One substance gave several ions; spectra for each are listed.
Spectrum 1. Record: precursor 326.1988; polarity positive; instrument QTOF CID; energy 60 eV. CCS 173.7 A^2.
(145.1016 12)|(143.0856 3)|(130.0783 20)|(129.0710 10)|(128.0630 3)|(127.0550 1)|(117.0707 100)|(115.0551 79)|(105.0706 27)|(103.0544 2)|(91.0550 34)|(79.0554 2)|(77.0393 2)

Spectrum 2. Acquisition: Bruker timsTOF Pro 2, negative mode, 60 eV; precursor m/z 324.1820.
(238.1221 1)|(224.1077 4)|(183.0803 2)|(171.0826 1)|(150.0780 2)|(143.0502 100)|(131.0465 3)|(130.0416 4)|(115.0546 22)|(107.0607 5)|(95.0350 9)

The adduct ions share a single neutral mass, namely 325.1915 from 326.1988 as [M+H]+, 325.1893 from 324.1820 as [M-H]-.
FORMULA: C18H23N5O
FRAGMENTS: from the [M+H]+ precursor, 130.0783 C10H10+, 117.0707 C9H9+, 115.0551 C9H7+, 105.0706 C8H9+, 91.0550 C7H7+
SMILES: Cc1ccccc1C1(C(=O)N2CCCC(c3nnn[nH]3)C2)CCC1
NAME: 1-[1-(2-methylphenyl)cyclobutanecarbonyl]-3-(1H-1,2,3,4-tetrazol-5-yl)piperidine
